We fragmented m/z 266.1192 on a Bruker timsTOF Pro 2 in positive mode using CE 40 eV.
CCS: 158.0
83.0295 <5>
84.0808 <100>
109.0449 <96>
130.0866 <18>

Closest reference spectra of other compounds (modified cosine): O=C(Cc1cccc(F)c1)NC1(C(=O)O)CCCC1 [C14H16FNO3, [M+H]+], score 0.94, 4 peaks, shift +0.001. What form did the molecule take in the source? [M+H]+. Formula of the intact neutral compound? C14H16FNO3. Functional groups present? carboxylic acid; amide; benzene ring; piperidine; aryl fluoride. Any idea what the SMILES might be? N1(C(=O)Cc2ccc(F)cc2)CCCCC1C(=O)O.
